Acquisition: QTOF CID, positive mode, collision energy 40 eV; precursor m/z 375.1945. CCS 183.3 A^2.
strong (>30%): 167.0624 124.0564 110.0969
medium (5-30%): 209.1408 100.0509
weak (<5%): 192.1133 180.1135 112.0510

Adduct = [M+H]+
Formula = C18H23FN6O2
Smiles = Cn1c(C2C(C3CC3)CCN2C(=O)NCCc2ncccc2F)n[nH]c1=O
